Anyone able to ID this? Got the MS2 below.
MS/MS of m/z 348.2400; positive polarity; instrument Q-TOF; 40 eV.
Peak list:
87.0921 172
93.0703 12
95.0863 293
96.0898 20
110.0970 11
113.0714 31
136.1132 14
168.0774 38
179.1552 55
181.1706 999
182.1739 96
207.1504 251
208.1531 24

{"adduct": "[M+H]+", "neutral_mass": "347.2321", "precursor_ion": "C18H30N5O2+", "fragments": "207.1504 C12H19N2O+, 181.1706 C11H21N2+, 95.0863 C7H11+", "formula": "C18H29N5O2", "rdbe": "7", "groups": "tertiary amine; urea; piperazine", "smiles": "n1c(C)noc1CCCNC(=O)N1CCN(C2CC3CCC2C3)CC1"}
